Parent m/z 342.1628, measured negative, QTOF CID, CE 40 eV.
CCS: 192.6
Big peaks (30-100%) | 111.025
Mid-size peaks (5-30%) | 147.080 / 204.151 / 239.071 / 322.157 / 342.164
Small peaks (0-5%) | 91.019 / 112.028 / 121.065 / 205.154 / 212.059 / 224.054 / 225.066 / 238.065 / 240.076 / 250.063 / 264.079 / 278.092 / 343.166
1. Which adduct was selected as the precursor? [M-H]-
2. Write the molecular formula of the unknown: C19H22FN3O2
3. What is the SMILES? Cc1cc(NC(=O)c2ccc(O)cc2F)cnc1N1CCCCC1C
